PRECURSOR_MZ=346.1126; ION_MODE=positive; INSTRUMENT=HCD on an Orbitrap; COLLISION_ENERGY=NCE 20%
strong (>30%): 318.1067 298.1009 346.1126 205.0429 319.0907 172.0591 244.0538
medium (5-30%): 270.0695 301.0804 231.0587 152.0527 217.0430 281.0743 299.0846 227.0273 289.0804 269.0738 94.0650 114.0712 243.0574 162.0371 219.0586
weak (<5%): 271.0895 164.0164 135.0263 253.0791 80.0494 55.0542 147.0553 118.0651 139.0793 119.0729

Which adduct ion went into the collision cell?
[M+H]+
Exact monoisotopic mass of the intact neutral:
345.1060
Q: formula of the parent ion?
C16H17FN5OS+
Annotate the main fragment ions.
299.0846 C14H13N5OS+; 205.0429 C10H9N2OS+; 162.0371 C9H8NS+; 94.0650 C6H8N+
Note: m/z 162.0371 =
C9H8NS+
What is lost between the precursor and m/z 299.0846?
C2H4F
Formula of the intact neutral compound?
C16H16FN5OS
Q: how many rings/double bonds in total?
11
Functional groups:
amide, benzene ring, thiazole
Elucidated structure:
NC(=O)c1cccc(-c2nc(-c3cn(CCCCF)nn3)cs2)c1
